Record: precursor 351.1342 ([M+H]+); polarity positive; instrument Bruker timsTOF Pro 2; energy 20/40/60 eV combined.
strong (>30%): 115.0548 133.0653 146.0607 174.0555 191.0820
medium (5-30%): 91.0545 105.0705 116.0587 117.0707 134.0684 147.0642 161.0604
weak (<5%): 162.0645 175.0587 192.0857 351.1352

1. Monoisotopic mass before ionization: 350.1267
2. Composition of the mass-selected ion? C20H19N2O4+
3. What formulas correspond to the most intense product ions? 146.0607 C9H8NO+, 133.0653 C9H9O+, 115.0548 C9H7+
4. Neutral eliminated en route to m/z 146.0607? C11H11NO3
5. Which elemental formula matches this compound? C20H18N2O4
6. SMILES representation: c1cccc2c1C(=O)N(CC(=O)NC1CC(C(=O)O)c3ccccc31)C2
